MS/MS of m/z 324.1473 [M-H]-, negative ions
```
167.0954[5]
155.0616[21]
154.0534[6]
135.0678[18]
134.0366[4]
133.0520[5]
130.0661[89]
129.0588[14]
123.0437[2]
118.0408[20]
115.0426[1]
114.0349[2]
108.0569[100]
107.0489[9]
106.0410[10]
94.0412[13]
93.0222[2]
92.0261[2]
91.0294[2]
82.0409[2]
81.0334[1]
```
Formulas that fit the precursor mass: C11H25Cl2N7 (-0.8 ppm), C17H19N5O2 (+2.2 ppm), C14H23ClF3N3 (+4.0 ppm); 31 CHNOPSFCl formulas within 10 ppm
What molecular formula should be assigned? C17H19N5O2
Candidate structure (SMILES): COC1CC(c2ncn[nH]2)N(C(=O)c2cc3ccc(C)cc3[nH]2)C1
Which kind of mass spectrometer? Bruker timsTOF Pro 2
Collision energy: 60 eV
Collision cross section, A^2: 180.9
